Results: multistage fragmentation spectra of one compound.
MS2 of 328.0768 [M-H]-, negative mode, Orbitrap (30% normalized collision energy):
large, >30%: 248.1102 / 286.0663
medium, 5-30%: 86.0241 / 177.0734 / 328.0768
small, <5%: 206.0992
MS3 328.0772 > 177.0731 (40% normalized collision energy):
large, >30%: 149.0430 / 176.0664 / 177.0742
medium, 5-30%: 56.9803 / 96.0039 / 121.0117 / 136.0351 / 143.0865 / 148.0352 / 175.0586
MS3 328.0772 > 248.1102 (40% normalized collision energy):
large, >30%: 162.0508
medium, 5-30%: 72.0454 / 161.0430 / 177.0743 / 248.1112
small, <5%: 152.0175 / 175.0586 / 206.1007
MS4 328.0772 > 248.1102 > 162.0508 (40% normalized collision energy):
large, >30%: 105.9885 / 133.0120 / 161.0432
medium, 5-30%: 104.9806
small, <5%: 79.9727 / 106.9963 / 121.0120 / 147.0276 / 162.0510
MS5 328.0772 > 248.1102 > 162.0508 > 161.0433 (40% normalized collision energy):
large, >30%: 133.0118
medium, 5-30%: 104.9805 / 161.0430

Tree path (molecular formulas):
C15H19ClNO3S- -(C4H6ClNO3)-> C11H13S-
C15H19ClNO3S- -(CHClO2)-> C14H18NOS- -(C4H8NO)-> C10H10S- -(H)-> C10H9S-
1. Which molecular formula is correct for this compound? C15H20ClNO3S
2. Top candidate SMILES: CC(=O)N(CC(=O)O)CC1(c2ccc(Cl)s2)CCCCC1
